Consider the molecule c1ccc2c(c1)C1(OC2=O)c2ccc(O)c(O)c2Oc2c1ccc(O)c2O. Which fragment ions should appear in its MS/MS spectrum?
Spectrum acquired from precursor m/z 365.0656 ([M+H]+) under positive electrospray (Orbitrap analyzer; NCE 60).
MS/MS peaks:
365.065	100	C20H13O7+
189.070	58
217.065	50
319.060	36	C19H11O5+
97.028	36	C5H5O2+
263.070	36
245.060	35
321.076	33	C19H13O5+
273.055	31	C18H9O3+
291.066	31	C18H11O4+
303.065	29	C19H11O4+
207.080	27
199.039	26	C12H7O3+
179.086	23
191.086	22
241.050	21	C14H9O4+
247.076	21
235.076	19
347.055	19	C20H11O6+
183.044	19	C12H7O2+
